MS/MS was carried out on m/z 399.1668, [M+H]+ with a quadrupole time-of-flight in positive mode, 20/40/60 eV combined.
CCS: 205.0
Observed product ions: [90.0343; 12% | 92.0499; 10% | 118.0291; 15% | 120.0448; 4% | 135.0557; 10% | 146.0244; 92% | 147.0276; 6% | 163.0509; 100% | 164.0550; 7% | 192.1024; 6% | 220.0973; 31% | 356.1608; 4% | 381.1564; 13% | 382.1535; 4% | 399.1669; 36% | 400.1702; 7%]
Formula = C20H22N4O5
Smiles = N1(c2cc(OC)cc(OC)c2)CCC(NC(=O)c2cccc(NC(N)=O)c2)C1=O
